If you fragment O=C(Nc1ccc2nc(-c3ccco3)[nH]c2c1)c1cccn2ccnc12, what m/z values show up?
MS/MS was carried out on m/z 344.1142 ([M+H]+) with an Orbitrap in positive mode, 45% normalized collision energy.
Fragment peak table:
163.0504 <1.00>
326.1042 <0.36> [C19H12N5O+]
226.0617 <0.24> [C12H8N3O2+]
119.0605 <0.11> [C7H7N2+]
201.0662 <0.06>
183.0556 <0.06> [C11H7N2O+]
135.0554 <0.06>
156.0445 <0.03>
144.0558 <0.02> [C8H6N3+]
198.0664 <0.02> [C11H8N3O+]
